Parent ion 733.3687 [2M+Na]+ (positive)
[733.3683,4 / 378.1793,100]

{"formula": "C20H25N3O3", "instrument": "Bruker timsTOF Pro 2", "collision_energy": "20/40/60 eV combined", "ccs": "265.3"}
